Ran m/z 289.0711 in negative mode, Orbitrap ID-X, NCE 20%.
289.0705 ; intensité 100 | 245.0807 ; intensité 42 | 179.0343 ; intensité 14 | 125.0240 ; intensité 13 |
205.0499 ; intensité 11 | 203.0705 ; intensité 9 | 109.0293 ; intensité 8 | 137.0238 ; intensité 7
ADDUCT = [M-H]-
NEUTRAL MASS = 290.0790
CANDIDATE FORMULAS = C13H16F2O3S (-1.5 ppm), C15H14O6 (-2.3 ppm), C8H11FN6O5 (+3.0 ppm), C8H14N6O4S (-4.6 ppm), C13H14ClF3N2 (-4.8 ppm); 23 CHNOPSFCl formulas within 5 ppm
FORMULA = C15H14O6
FRAGMENTS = 245.0807 C14H13O4-; 179.0343 C9H7O4-; 125.0240 C6H5O3-
CLASS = Flavonoids / Flavans
NP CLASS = Shikimates and Phenylpropanoids / Flavonoids / Flavan-3-ols
SMILES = Oc1cc(O)c2c(c1)OC(c1ccc(O)c(O)c1)C(O)C2
REPORTED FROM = Camellia sinensis, Vitis vinifera, Malus pumila, Malus domestica and others
